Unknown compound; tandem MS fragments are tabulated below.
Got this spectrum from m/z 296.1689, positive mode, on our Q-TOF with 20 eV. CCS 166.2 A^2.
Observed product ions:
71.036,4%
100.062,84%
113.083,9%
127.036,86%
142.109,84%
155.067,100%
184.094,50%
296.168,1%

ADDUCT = [M+H]+
FORMULA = C14H19F2N5
SMILES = n1nnc(CNC(CC)c2cc(F)ccc2F)n1C(C)C
